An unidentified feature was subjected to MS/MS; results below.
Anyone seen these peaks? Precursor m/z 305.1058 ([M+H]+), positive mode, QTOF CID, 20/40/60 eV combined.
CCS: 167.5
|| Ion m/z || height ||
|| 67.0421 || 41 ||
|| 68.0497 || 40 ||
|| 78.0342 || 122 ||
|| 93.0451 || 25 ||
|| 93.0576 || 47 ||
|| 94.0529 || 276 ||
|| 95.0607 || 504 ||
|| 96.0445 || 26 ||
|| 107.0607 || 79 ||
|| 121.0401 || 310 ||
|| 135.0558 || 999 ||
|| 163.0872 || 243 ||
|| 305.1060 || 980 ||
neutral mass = 304.0979
precursor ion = C16H18ClN2O2+
fragments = 135.0558 C7H7N2O+; 121.0401 C6H5N2O+; 95.0607 C5H7N2+
formula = C16H17ClN2O2
rdbe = 9
groups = amide; benzene ring; pyridine; aryl chloride
smiles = Cc1cc(Cl)ccc1OCCCC(=O)Nc1cccnc1
